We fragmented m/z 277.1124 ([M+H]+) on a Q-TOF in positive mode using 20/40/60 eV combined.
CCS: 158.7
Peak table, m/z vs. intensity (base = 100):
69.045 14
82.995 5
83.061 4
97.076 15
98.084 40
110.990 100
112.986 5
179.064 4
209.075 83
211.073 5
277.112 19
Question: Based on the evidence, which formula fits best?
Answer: C13H16N4OS
Question: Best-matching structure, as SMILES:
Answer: CN1CCN(C(=O)c2cccs2)CC1c1ncc[nH]1
Question: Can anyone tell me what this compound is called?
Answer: 2-(1H-imidazol-2-yl)-1-methyl-4-(thiophene-2-carbonyl)piperazine
